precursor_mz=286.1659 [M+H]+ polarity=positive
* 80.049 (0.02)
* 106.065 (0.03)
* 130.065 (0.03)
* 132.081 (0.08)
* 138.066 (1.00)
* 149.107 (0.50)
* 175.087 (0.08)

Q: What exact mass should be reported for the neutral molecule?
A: 285.1590
Q: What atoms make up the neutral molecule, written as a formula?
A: C15H19N5O
Q: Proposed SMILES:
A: Cc1cc(NC(=O)N2CCCC2c2cccnc2)n(C)n1
Q: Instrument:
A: Orbitrap ID-X
Q: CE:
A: NCE 30
